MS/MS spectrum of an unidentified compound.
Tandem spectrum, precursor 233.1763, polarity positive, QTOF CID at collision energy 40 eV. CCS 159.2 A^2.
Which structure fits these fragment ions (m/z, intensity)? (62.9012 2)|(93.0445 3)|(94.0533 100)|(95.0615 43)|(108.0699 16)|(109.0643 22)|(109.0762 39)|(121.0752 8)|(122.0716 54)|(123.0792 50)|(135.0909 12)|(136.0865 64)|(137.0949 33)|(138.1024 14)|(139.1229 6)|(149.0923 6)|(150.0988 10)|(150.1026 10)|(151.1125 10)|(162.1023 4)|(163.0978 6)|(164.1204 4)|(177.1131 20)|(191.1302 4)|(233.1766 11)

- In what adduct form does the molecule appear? [M+H-CH3OH]+
- Neutral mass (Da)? 264.1950
- Precursor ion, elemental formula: C13H21N4+
- Fragment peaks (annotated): 136.0865 C7H10N3+; 123.0792 C6H9N3+; 122.0716 C6H8N3+; 95.0615 C5H7N2+; 94.0533 C5H6N2+
- Provide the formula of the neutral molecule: C14H24N4O
- Which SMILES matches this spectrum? CCC(CN1CCN(c2ccnc(C)n2)CC1)OC
